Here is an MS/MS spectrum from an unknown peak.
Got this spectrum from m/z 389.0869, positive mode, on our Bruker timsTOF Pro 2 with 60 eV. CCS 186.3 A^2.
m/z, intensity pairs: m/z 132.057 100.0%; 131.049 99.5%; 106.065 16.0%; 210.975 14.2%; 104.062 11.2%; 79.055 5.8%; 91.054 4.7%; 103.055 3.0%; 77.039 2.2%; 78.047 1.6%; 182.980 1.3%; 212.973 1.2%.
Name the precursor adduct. [M+H]+. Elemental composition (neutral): C19H21BrN2O2. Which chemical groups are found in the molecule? amide; primary amine; benzene ring; aryl bromide. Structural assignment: CC(C(=O)NC1CCOc2ccc(Br)cc21)C(N)c1ccccc1.
